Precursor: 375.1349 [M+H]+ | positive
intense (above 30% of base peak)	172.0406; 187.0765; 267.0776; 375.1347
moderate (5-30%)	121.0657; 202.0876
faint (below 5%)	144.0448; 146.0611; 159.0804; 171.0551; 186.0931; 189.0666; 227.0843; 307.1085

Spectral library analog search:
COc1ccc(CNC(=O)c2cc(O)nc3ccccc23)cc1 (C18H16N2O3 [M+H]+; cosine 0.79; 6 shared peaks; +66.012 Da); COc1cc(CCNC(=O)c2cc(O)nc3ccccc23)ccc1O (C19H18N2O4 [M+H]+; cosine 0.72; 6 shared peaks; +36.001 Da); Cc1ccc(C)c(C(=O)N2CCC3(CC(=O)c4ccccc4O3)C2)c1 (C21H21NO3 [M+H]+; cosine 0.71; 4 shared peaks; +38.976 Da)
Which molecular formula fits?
C22H18N2O4
How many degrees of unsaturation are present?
15
Predicted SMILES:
COc1ccc(C(NC(=O)c2cc(O)nc3ccccc23)c2ccco2)cc1
Instrument:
Bruker timsTOF Pro 2
Which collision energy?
20 eV
Collision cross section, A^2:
194.4
